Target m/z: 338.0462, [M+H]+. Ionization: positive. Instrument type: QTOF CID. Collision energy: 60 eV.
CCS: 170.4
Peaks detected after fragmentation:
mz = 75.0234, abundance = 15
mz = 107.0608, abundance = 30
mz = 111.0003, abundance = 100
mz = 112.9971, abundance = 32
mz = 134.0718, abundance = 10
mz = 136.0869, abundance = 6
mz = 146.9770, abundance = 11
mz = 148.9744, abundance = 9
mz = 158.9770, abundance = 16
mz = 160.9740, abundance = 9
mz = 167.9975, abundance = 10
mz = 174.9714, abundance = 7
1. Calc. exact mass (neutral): 337.0385
2. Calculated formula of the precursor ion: C15H14Cl2N3O2+
3. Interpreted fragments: 158.9770 C7H5Cl2+, 111.0003 C6H4Cl+, 107.0608 C6H7N2+
4. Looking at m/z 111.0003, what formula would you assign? C6H4Cl+
5. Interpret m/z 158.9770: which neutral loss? C8H9N3O2
6. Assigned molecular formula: C15H13Cl2N3O2
7. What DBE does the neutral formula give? 10
8. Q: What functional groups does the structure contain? carboxylic acid, tertiary amine, benzene ring, aryl chloride
9. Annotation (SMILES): O=C(O)C(c1cccc(Cl)c1Cl)N1CCc2nccnc2C1
